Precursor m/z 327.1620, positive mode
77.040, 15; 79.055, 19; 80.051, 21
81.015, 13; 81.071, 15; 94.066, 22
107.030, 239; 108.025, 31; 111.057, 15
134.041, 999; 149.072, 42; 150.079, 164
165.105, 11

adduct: [M+H]+
formula: C18H19FN4O
groups: tertiary amine, nitrile, benzene ring, piperidine, aryl fluoride
smiles: Cc1nnc(C2CC23CCN(Cc2cc(C#N)ccc2F)CC3)o1
instrument: Bruker timsTOF Pro 2
collision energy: 60 eV
ccs: 184.7
